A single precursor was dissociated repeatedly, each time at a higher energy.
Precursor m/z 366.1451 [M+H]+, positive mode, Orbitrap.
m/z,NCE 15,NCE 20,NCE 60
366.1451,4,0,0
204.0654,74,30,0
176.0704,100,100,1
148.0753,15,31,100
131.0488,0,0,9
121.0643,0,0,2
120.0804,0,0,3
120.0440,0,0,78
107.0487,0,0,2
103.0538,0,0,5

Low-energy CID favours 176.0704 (C10H10NO2+), whereas high-energy CID favours 148.0753 (C9H10NO+).
Q: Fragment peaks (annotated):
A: 176.0704 C10H10NO2+; 148.0753 C9H10NO+; 120.0440 C7H6NO+
Q: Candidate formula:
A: C20H19N3O4
Q: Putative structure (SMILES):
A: CCOc1ccccc1-c1noc(CN2C(=O)C(C)Oc3ccccc32)n1
Q: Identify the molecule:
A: 4-{[3-(2-ETHOXYPHENYL)-1,2,4-OXADIAZOL-5-YL]METHYL}-2-METHYL-3,4-DIHYDRO-2H-1,4-BENZOXAZIN-3-ONE
